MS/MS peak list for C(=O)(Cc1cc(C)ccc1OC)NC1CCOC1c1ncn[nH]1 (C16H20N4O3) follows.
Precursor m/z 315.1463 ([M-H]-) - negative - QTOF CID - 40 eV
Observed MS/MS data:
98.0349 52
123.0676 61
153.0778 999
CCS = 180.2
